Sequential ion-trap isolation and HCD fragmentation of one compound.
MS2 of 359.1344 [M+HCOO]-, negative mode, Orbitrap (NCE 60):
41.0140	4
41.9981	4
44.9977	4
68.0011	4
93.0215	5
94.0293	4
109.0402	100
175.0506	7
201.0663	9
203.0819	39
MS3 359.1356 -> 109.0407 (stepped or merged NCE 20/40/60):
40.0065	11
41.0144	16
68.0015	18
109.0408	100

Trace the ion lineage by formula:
C17H19N4O5- -(C12H14N2O4)-> C5H5N2O-
1. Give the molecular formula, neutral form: C16H18N4O3
2. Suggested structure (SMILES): O=C(c1cncc(O)c1)N1CCCCC1c1noc(C2CC2)n1
